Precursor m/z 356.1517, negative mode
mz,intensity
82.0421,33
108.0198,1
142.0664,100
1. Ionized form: [M-H]-
2. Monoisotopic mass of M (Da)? 357.1590
3. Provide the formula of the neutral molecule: C21H19N5O
4. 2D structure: O=C(Nc1ccn(CCc2ccncc2)n1)Nc1cccc2ccccc12
5. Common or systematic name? 1-(naphthalen-1-yl)-3-{1-[2-(pyridin-4-yl)ethyl]-1H-pyrazol-3-yl}urea
6. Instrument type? Bruker timsTOF Pro 2
7. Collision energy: 40 eV
8. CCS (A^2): 198.1
